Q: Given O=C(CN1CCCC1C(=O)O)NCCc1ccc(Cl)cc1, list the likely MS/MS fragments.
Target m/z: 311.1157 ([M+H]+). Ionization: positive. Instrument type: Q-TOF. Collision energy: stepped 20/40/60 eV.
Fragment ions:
above 30% of base peak: [265.1109, 128.0713, 100.0761]
5-30%: [311.1174, 82.0654]
below 5%: [70.0654, 139.0316]
